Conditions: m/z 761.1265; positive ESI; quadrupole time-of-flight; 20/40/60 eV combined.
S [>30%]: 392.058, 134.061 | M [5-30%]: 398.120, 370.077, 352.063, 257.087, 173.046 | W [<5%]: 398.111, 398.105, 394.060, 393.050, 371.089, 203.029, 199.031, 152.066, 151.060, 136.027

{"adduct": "[2M+Na]+", "neutral_mass": "369.0682", "formula": "C16H16FNO6S", "precursor_ion": "C32H32F2N2NaO12S2+", "groups": "carboxylic acid, methoxy, aniline nitrogen, sulfonamide, benzene ring, aryl fluoride", "smiles": "COc1cc(F)c(S(=O)(=O)Nc2ccc(C)cc2C(=O)O)cc1OC"}
